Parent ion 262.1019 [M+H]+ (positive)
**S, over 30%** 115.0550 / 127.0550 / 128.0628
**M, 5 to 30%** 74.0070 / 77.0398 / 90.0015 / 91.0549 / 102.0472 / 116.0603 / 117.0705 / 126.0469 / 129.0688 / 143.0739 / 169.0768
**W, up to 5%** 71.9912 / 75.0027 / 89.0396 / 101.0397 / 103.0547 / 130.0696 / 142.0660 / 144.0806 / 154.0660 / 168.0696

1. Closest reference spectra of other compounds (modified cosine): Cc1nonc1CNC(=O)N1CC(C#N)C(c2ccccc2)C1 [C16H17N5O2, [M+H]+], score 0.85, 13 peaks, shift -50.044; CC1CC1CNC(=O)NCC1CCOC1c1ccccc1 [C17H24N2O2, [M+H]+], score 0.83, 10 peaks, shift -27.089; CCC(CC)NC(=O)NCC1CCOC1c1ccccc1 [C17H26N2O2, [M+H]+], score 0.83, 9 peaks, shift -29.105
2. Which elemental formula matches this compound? C13H15N3OS
3. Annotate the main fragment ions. 143.0739 C10H9N+, 128.0628 C10H8+, 127.0550 C10H7+, 126.0469 C10H6+, 117.0705 C9H9+, 115.0550 C9H7+, 91.0549 C7H7+, 77.0398 C6H5+
4. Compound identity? 1-(3-methyl-1,2,4-thiadiazol-5-yl)-5-phenylpyrrolidin-3-ol
5. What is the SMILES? Cc1nsc(N2CC(O)CC2c2ccccc2)n1
6. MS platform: Bruker timsTOF Pro 2
7. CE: 60 eV
8. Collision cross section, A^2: 154.2
